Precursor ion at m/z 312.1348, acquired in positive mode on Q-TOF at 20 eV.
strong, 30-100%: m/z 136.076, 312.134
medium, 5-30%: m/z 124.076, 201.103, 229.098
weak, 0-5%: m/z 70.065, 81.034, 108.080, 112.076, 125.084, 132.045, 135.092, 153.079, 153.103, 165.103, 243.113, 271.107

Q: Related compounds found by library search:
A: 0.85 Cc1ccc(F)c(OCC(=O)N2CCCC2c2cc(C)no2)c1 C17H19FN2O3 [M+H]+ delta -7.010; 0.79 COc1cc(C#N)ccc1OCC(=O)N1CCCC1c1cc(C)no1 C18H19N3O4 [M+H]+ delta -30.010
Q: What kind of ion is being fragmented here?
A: [M+H]+
Q: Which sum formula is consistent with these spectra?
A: C17H17N3O3
Q: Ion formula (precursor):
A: C17H18N3O3+
Q: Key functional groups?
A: amide, nitrile, benzene ring, pyrrolidine
Q: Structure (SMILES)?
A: Cc1cc(C2CCCN2C(=O)COc2cccc(C#N)c2)on1
